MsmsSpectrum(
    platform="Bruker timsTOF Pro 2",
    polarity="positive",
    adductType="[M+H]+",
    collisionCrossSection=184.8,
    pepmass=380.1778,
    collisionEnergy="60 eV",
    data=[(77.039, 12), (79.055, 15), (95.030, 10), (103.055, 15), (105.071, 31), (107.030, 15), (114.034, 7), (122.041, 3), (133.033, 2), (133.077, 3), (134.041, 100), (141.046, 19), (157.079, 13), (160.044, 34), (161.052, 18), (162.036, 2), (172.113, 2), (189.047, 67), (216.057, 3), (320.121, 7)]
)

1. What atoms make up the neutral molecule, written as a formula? C22H22FN3O2
2. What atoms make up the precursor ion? C22H23FN3O2+
3. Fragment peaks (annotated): 189.047 C10H6FN2O+; 161.052 C9H6FN2+; 160.044 C9H5FN2+; 95.030 C6H4F+; 79.055 C6H7+
4. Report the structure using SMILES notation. CCc1ccc(N(C(=O)c2nn(-c3ccc(F)cc3)ccc2=O)C(C)C)cc1
